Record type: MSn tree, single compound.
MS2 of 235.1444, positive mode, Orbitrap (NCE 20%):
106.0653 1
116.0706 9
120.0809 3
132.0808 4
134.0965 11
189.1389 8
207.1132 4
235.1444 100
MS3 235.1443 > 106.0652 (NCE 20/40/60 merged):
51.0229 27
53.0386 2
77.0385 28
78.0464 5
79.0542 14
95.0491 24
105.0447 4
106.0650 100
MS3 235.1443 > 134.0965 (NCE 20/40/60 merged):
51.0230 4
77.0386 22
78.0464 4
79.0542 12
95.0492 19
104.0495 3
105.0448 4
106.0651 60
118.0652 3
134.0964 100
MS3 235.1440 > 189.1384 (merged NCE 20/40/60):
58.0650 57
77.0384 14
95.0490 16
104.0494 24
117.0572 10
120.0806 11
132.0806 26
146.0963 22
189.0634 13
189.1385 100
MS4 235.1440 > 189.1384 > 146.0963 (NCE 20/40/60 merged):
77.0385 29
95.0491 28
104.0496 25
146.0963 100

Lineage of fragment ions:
C13H19N2O2+ -(C6H11NO2)-> C7H8N+
C13H19N2O2+ -(C4H7NO2)-> C9H12N+
C13H19N2O2+ -(CH2O2)-> C12H17N2+ -(C2H5N)-> C10H12N+
{"adduct": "[M+H]+", "formula": "C13H18N2O2", "smiles": "O=C(O)CN1CCCN(c2ccccc2)CC1"}
